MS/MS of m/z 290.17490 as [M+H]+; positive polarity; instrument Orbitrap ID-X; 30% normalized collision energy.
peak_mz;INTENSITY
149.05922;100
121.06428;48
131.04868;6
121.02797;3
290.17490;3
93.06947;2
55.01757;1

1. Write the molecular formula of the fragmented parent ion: C17H24NO3+
2. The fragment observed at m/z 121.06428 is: C8H9O+
3. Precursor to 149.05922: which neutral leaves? C8H15NO
4. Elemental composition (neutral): C17H23NO3
5. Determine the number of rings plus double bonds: 7
6. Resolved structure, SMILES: C1CCC2C(C1)OCCN2C(=O)c1ccccc1OCC
